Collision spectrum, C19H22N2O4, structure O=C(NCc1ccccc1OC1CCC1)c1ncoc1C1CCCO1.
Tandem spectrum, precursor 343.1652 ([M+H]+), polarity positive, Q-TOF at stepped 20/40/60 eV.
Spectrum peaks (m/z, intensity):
faint at m/z 79.055, 195.077, 138.056, 131.050, 132.058.
moderate at m/z 166.051, 183.077, 105.071, 289.119, 237.124, 120.047, 146.074, 148.040, 77.040.
intense at m/z 161.097, 343.166, 133.066, 91.055, 107.050, 119.050.
